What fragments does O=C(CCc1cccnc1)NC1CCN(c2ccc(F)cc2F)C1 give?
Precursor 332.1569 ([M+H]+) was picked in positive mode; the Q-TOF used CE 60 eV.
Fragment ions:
peak peak_mz abundance label
1 77.0388 129 C6H5+
2 78.0345 253
3 79.0550 110
4 92.0499 229 C6H6N+
5 93.0574 112 C6H7N+
6 106.0655 996 C7H8N+
7 113.0204 162 C6H3F2+
8 120.0251 129
9 127.0362 118 C7H5F2+
10 134.0608 170 C8H8NO+
11 140.0313 999 C7H4F2N+
12 142.0471 194 C7H6F2N+
13 148.0308 74
14 154.0465 59 C8H6F2N+
15 180.0622 85 C10H8F2N+
16 182.0778 245 C10H10F2N+
Collision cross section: 171.4
